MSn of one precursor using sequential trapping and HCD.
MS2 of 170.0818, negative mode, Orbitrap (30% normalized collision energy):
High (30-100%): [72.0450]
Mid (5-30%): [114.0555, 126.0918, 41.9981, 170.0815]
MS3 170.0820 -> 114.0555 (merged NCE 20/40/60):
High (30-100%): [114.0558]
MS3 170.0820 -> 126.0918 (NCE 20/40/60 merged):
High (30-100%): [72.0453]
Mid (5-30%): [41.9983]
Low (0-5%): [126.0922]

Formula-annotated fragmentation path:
C8H12NO3- -(C3H4O)-> C5H8NO2-
C8H12NO3- -(CO2)-> C7H12NO-
Q: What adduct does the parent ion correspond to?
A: [M-H]-
Q: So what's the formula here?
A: C8H13NO3
Q: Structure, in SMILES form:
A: O=C(CC)N1CCC(C(=O)O)C1
